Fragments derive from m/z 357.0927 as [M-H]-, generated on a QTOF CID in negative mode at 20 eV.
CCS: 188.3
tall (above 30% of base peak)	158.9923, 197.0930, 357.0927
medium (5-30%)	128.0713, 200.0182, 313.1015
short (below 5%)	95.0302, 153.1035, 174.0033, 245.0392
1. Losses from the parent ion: CO2 (carbon dioxide) to 313.1015
2. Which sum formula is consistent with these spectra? C15H19FN2O5S
3. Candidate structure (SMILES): CC(NS(=O)(=O)c1ccc(F)cc1)C(=O)NC1(C(=O)O)CCCC1
